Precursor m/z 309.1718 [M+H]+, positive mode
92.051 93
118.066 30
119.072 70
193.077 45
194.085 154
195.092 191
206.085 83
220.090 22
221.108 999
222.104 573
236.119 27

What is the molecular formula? C18H20N4O
Proposed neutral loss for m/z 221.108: C3H8N2O
Which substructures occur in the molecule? urea, benzene ring, imidazole
Enter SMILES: CNC(=O)N(C)C(C)c1ccc(-n2cnc3ccccc32)cc1
Which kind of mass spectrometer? Bruker timsTOF Pro 2
Energy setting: 60 eV
Collision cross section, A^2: 182.3
